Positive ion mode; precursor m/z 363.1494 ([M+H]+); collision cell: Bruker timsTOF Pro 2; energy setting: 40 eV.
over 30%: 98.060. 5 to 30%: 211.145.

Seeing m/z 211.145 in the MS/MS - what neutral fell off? C6H4N2OS. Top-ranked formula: C17H22N4O3S. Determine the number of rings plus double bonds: 9. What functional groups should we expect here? amide, tertiary amine, morpholine, thiophene. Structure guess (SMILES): O=C(CN1CCOCC1c1nc(-c2cccs2)no1)NCC1CCC1.
